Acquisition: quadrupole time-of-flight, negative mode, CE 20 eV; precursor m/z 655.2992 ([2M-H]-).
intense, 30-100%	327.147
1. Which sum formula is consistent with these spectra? C17H20N4O3
2. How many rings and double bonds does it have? 10
